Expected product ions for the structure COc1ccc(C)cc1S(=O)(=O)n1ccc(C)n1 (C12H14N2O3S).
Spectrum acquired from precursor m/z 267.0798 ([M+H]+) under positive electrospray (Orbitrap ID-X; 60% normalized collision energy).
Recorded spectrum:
65.038 / 170;
77.038 / 58 <C6H5+>;
78.046 / 29 <C6H6+>;
91.054 / 1000 <C7H7+>;
93.070 / 36 <C7H9+>;
95.049 / 225;
105.033 / 31 <C7H5O+>;
105.044 / 47;
106.041 / 27 <C7H6O+>;
109.064 / 97 <C7H9O+>;
119.060 / 36
